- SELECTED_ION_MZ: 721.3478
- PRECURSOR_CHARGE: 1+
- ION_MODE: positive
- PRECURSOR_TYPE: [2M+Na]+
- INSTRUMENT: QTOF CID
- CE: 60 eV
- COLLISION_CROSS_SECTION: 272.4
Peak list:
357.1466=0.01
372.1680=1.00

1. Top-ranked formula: C21H23N3O2
2. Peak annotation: 372.1680 C21H23N3NaO2+
